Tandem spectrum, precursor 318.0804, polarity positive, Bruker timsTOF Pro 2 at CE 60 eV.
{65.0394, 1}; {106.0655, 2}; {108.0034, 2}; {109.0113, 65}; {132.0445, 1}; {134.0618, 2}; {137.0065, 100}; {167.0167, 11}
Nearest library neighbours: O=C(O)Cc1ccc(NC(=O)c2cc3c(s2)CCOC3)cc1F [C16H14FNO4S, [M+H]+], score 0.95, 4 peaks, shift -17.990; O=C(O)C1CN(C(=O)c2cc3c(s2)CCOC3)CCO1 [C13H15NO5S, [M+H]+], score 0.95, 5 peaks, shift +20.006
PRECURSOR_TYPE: [M+H]+
Neutral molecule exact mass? 317.0722
Formulas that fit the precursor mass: C9H12F5N5S (-0.7 ppm), C16H15NO4S (+3.0 ppm), C17H8FN5O (+5.8 ppm); 56 CHNOPSFCl formulas within 10 ppm
Assigned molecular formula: C16H15NO4S
Loss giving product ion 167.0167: C8H9NO2
Connectivity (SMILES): O=C(O)Cc1ccccc1NC(=O)c1cc2c(s1)CCOC2
